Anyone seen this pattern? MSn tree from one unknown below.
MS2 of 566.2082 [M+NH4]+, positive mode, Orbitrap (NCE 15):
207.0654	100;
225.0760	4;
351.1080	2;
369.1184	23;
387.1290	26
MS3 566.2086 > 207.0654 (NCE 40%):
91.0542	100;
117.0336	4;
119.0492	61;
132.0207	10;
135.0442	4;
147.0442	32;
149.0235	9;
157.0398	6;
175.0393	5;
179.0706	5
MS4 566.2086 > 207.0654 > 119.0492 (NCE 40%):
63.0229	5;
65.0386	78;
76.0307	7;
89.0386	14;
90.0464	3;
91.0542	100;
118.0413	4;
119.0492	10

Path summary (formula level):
C23H36NO15+ -(C12H25NO11)-> C11H11O4+ -(C3H4O3)-> C8H7O+
1. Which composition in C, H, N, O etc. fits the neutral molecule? C23H32O15
2. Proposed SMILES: COc1cc(C=CC(=O)OCC2OC(OC3(CO)OC(CO)C(O)C3O)C(O)C(O)C2O)cc(OC)c1O
3. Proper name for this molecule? Sibiricose A1
